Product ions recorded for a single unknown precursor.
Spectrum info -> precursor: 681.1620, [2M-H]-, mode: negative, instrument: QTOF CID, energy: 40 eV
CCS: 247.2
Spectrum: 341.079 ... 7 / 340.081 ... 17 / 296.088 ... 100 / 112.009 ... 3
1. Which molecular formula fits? C17H15N3O3S
2. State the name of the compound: 2-({[1-(prop-2-en-1-yl)-1H-indol-3-yl]formamido}methyl)-1,3-thiazole-4-carboxylic acid
3. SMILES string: C=CCn1cc(C(=O)NCc2nc(C(=O)O)cs2)c2ccccc21
